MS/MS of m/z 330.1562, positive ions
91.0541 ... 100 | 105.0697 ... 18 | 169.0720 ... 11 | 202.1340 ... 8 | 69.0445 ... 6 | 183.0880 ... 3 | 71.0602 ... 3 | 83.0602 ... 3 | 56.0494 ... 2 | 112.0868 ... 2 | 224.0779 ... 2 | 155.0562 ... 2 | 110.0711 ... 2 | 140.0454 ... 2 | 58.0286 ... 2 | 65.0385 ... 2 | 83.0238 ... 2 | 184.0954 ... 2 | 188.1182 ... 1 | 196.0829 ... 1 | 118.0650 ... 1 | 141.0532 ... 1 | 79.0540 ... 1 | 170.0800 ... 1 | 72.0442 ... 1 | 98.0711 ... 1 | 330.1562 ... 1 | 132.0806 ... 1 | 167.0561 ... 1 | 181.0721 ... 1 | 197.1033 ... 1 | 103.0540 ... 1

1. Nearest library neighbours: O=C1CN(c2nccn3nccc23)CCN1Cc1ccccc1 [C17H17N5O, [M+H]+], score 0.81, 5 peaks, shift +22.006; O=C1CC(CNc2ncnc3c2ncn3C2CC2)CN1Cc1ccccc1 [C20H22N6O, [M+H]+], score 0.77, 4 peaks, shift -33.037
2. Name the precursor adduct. [M+H]+
3. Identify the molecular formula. C16H19N5O3
4. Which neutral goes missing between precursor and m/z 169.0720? C10H11NO
5. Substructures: lactam; methoxy; benzene ring; piperazine
6. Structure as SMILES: COc1nc(OC)nc(N2CCN(Cc3ccccc3)C(=O)C2)n1
7. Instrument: Orbitrap ID-X
8. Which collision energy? 60% (normalized)
